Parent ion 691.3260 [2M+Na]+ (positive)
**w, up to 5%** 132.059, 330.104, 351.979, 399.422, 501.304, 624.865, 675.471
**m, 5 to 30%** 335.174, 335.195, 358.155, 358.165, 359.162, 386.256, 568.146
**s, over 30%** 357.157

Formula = C21H22N2O2
Fragments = 357.157 C21H22N2NaO2+
Smiles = c12c(-c3ccccc3)cccc1N(C(=O)CN1CCCCC1=O)CC2
Instrument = Bruker timsTOF Pro 2
Collision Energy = 20/40/60 eV combined
Ccs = 251.7
